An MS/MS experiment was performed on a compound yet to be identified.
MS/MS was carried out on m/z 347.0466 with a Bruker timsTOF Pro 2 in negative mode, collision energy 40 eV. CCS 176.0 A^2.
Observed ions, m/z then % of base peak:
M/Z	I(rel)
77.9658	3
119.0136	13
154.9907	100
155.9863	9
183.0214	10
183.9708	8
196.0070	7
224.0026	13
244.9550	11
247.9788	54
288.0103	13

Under [M-H]-, neutral M equals 347.0466 + 1.0073 = 348.0539 Da.
Formula: C13H17ClN2O5S, -2.3 ppm, RDBE 6 (one of 130 candidates at 10 ppm).
My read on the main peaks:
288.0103 C11H11ClNO4S-, loss of C2H5NO
247.9788 C8H7ClNO4S-, loss of C5H9NO
224.0026 C9H6NO4S-, loss of C4H10ClNO
196.0070 C8H6NO3S-, loss of C5H10ClNO2
183.9708 C6H2NO4S-, loss of C7H14ClNO
154.9907 C7H4ClO2-, loss of C6H12N2O3S
119.0136 C7H3O2-, loss of C6H13ClN2O3S
Substructure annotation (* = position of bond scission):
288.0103 *C(C)(C)NS(=O)(=O)c1cc2c(cc1Cl)OCCO2
247.9788 *NS(=O)(=O)c1cc2c(cc1Cl)OCCO2
Verdict: CC(C)(CC(N)=O)NS(=O)(=O)c1cc2c(cc1Cl)OCCO2 (formula C13H17ClN2O5S).
